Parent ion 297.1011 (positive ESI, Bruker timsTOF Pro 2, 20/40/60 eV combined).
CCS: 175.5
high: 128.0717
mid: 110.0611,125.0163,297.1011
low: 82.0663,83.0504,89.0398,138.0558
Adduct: [M+H]+
Formula: C14H17ClN2O3
Fragments: 128.0717 C6H10NO2+, 125.0163 C7H6Cl+, 110.0611 C6H8NO+
Smiles: O=C(CN1CCC(C(=O)O)C1)NCc1ccc(Cl)cc1
Name: 1-({[(4-chlorophenyl)methyl]carbamoyl}methyl)pyrrolidine-3-carboxylic acid
